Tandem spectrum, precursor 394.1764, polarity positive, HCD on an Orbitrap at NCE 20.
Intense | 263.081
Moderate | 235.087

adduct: [M+H]+
formula: C22H23N3O4
smiles: CC(C)CC(NC(=O)Cn1nc(-c2cccc3ccccc23)ccc1=O)C(=O)O
